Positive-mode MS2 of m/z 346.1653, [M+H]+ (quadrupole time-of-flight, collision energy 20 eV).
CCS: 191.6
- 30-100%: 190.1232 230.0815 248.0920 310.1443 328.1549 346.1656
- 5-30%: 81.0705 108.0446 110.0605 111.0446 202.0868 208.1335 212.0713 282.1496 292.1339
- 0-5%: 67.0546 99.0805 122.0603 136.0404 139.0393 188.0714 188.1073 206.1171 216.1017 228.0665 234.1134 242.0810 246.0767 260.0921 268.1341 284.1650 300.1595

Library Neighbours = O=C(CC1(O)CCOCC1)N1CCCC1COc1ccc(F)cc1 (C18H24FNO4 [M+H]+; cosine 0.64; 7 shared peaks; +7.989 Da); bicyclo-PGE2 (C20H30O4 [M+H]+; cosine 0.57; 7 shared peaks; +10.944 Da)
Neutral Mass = 345.1576
Formula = C19H23NO5
Precursor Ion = C19H24NO5+
Fragments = 328.1549 C19H22NO4+, 310.1443 C19H20NO3+, 248.0920 C13H14NO4+, 230.0815 C13H12NO3+, 190.1232 C12H16NO+
Rdbe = 9
Name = 1-[(4-{[(1R,2R)-2-hydroxycyclohexyl]oxy}phenyl)carbamoyl]cyclopent-3-ene-1-carboxylic acid
Smiles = O=C(O)C1(C(=O)Nc2ccc(OC3CCCCC3O)cc2)CC=CC1
